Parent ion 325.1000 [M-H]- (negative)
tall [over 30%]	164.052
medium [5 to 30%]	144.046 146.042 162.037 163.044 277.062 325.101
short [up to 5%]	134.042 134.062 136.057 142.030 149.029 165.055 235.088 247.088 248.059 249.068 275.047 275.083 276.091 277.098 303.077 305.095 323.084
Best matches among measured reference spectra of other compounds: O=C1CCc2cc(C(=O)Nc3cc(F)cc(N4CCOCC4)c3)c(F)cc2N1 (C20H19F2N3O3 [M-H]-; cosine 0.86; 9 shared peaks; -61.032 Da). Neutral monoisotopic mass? 326.1067. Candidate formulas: C18H15FN2O3 (+1.9 ppm), C7H18ClF3N6O3 (-2.5 ppm), C11H20F2N4OS2 (+8.0 ppm); 63 CHNOPSFCl formulas within 10 ppm. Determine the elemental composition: C18H15FN2O3. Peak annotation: 277.062 C16H9N2O3-; 164.052 C9H7FNO-; 163.044 C9H6FNO-; 162.037 C9H5FNO-; 144.046 C9H6NO-. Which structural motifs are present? amide; lactam; benzene ring; aryl fluoride. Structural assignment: O=C1CCc2cc(C(=O)Nc3ccc4c(c3)COC4)c(F)cc2N1. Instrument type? Bruker timsTOF Pro 2. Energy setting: 40 eV. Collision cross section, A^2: 183.2.
